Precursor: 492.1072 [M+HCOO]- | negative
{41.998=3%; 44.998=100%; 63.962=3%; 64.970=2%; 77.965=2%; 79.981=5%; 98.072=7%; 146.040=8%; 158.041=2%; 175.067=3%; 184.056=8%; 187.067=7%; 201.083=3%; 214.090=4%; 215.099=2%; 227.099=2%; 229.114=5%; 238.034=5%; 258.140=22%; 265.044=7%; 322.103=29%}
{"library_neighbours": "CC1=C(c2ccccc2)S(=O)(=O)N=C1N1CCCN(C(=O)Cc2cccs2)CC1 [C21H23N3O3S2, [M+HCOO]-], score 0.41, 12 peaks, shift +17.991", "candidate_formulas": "C17H19F2N3O9 (+0.1 ppm), C21H22FN3O3S2 (+0.8 ppm), C12H26Cl2F3N5O3S (+1.0 ppm), C18H27Cl2N5S2 (+1.1 ppm), C14H26ClN3O9S (+2.6 ppm); 138 CHNOPSFCl formulas within 5 ppm", "formula": "C21H22FN3O3S2", "precursor_ion": "C22H23FN3O5S2-", "fragments": "322.103 C15H17FN3O2S-, 258.140 C15H17FN3-, 187.067 C11H8FN2-", "smiles": "CC1=C(c2ccc(F)cc2)S(=O)(=O)N=C1N1CCCN(C(=O)Cc2ccsc2)CC1", "name": "1-{4-[5-(4-FLUOROPHENYL)-4-METHYL-1,1-DIOXIDO-3-ISOTHIAZOLYL]-1,4-DIAZEPAN-1-YL}-2-(3-THIENYL)ETHANONE", "instrument": "Orbitrap ID-X", "collision_energy": "NCE 60"}
